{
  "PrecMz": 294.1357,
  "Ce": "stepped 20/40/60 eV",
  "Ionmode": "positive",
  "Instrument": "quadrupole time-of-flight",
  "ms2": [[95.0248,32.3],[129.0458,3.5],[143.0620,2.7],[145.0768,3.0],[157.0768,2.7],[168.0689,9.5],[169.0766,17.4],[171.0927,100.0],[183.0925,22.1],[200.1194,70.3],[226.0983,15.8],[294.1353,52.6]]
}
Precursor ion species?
[M+H]+
What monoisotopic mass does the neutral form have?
293.1277
Elemental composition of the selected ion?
C16H16N5O+
MS2 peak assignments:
226.0983 C13H12N3O+, 200.1194 C12H14N3+, 183.0925 C12H11N2+, 171.0927 C11H11N2+, 169.0766 C11H9N2+, 168.0689 C11H8N2+, 129.0458 C8H5N2+, 95.0248 C4H3N2O+
Suggest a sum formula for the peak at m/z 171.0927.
C11H11N2+
Proposed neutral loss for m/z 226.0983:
C3H4N2
Predicted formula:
C16H15N5O
What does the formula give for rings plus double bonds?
12
Contained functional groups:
amide, pyridine, pyrrolidine, pyrazole
What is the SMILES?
O=C(c1cn[nH]c1)N1CCC(c2ccc3cccnc3n2)C1
